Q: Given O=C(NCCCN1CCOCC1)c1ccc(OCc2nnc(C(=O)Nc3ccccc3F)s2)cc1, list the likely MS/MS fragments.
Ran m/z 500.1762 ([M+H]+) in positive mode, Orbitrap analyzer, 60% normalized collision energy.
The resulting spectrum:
>30%:
150.034; 160.039; 164.050; 177.078; 217.097; 356.049
5-30%:
120.020; 121.028; 139.001; 149.083; 159.031; 174.035; 180.027; 217.006
<5%:
100.075; 128.106
